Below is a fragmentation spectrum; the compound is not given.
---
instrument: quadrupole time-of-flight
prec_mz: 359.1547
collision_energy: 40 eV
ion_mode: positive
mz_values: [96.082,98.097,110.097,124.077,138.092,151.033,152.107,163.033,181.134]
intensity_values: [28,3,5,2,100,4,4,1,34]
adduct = [M+H]+
formula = C18H22N4O2S
smiles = O=C(CN1CCC(N2CCCC2=O)CC1)Nc1nc2ccccc2s1
name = N-(1,3-benzothiazol-2-yl)-2-[4-(2-oxopyrrolidin-1-yl)piperidin-1-yl]acetamide
